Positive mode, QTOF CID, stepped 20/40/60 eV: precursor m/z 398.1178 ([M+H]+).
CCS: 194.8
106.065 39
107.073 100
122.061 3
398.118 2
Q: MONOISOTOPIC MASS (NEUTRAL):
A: 397.1096
Q: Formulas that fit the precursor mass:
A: C10H24ClN3O11 (+1.5 ppm), C20H19N3O4S (+2.3 ppm), C14H21F2N3O6S (-3.5 ppm), C23H21ClFNS (+9.6 ppm); 164 CHNOPSFCl formulas within 10 ppm
Q: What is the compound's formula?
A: C20H19N3O4S
Q: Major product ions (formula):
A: 122.061 C7H8NO+, 107.073 C7H9N+, 106.065 C7H8N+
Q: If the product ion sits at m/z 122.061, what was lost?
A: C13H12N2O3S
Q: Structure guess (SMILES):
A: CN(c1ccccc1)S(=O)(=O)c1cccc(NC(=O)c2cc(C3CC3)on2)c1
